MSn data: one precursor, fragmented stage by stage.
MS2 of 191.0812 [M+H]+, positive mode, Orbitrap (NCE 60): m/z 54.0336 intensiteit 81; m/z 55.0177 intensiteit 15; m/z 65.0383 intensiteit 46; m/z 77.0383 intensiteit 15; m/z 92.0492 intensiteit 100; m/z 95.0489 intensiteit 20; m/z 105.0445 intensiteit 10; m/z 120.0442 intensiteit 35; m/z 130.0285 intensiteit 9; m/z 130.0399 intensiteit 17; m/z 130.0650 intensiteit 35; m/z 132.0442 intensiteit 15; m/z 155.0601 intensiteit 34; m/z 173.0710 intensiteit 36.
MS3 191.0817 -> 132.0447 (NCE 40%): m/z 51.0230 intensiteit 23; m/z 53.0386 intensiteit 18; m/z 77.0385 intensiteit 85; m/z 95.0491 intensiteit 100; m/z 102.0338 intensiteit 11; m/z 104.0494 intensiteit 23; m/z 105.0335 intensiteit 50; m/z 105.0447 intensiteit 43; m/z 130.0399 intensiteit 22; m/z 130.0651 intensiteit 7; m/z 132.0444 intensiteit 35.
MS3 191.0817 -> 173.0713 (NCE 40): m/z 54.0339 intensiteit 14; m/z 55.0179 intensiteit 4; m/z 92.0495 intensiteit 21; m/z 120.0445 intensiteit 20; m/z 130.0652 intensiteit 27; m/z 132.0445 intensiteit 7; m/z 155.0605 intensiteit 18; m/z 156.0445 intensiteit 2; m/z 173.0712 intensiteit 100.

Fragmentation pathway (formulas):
C10H11N2O2+ -(C2H5NO)-> C8H6NO+
C10H11N2O2+ -(H2O)-> C10H9N2O+
Q: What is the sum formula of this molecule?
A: C10H10N2O2
Q: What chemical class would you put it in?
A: Diazanaphthalenes / Benzodiazines
Q: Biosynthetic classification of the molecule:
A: Alkaloids > Anthranilic acid alkaloids > Quinazoline alkaloids
Q: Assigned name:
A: Chrysogine
Q: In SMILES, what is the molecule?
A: CC(O)c1nc(=O)c2ccccc2[nH]1
